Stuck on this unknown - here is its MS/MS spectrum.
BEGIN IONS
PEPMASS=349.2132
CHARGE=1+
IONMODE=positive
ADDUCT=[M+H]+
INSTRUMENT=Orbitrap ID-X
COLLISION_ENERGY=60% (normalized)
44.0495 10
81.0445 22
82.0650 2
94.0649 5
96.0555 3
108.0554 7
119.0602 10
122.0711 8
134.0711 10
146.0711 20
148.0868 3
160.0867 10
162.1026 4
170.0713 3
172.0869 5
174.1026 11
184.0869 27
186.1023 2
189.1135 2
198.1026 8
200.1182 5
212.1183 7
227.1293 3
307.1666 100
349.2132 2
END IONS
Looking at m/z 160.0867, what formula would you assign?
C9H10N3+
What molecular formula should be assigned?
C20H24N6
In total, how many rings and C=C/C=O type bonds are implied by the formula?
12
Which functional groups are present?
aniline nitrogen, benzene ring, pyrrolidine, imidazole, pyrimidine
State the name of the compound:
1-(propan-2-yl)-2-[5-(pyrimidin-4-yl)-octahydropyrrolo[3,4-c]pyrrol-2-yl]-1H-1,3-benzodiazole
Annotation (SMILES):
CC(C)n1c(N2CC3CN(c4ccncn4)CC3C2)nc2ccccc21
